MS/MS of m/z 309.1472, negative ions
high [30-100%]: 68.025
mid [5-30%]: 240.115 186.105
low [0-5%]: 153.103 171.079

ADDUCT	[M-H]-
CANDIDATE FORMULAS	C16H18N6O (+0.9 ppm), C13H24F2N2O2S (+5.9 ppm), C18H24F2S (-7.1 ppm), C11H24FN4O3P (-8.2 ppm); 30 CHNOPSFCl formulas within 10 ppm
FORMULA	C16H18N6O
GROUPS	amide; benzene ring; pyrazole
SMILES	Cc1ccccc1-c1cc(NC(=O)CCn2cncn2)n(C)n1
INSTRUMENT	Bruker timsTOF Pro 2
COLLISION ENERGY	40 eV
CCS	253.9
